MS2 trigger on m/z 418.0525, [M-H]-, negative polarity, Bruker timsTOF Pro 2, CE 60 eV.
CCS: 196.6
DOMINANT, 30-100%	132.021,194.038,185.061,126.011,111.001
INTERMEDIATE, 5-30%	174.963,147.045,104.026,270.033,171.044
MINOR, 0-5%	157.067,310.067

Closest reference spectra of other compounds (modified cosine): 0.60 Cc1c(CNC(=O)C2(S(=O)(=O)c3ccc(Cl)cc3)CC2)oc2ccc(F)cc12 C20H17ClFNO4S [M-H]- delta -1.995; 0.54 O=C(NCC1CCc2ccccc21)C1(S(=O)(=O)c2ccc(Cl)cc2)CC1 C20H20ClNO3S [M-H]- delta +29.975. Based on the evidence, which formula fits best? C20H18ClNO5S. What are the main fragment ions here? 174.963 C6H4ClO2S-, 147.045 C9H7O2-, 111.001 C6H4Cl-. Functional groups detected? amide, sulfone, methoxy, benzene ring, furan, aryl chloride. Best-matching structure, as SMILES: COc1cccc2cc(CNC(=O)C3(S(=O)(=O)c4ccc(Cl)cc4)CC3)oc12.
